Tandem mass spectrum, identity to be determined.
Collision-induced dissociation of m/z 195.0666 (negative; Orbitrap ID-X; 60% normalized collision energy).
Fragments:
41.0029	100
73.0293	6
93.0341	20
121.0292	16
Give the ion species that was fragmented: [M+HCOO]-
What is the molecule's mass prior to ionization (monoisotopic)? 150.0681
Which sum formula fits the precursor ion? C10H11O4-
Major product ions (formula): 121.0292 C7H5O2-, 93.0341 C6H5O-
Which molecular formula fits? C9H10O2
Anyone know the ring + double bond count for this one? 5
Superclass/class: Phenols / Benzenediols
NPClassifier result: Shikimates and Phenylpropanoids > Phenylpropanoids (C6-C3)
Compound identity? 4-Allylpyrocatechol
Best-matching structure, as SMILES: C=CCc1ccc(O)c(O)c1
It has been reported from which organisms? Piper betle, Dracaena draco, Dracaena cambodiana, Piper retrofractum
